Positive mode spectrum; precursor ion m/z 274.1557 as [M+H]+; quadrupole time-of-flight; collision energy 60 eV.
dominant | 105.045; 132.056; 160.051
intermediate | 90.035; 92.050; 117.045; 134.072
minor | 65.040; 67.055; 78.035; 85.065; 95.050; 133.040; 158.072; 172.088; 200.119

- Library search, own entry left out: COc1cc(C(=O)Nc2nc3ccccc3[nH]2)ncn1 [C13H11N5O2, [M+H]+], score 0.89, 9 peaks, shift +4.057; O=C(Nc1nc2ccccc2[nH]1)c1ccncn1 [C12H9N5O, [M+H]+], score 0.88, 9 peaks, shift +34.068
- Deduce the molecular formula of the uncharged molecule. C15H19N3O2
- formula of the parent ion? C15H20N3O2+
- From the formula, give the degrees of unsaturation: 8
- Propose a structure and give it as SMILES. CCOC1(C(=O)Nc2nc3ccccc3[nH]2)CCCC1
